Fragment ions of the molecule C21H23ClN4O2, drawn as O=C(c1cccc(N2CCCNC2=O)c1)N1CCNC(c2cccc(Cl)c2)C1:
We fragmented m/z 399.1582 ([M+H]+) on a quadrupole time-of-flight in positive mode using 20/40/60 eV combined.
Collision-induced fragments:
mass|Intensity
118.0652|2
147.0557|58
175.0871|42
202.0972|7
203.0820|100
246.1241|37
382.1337|3
399.1592|46
CCS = 192.6
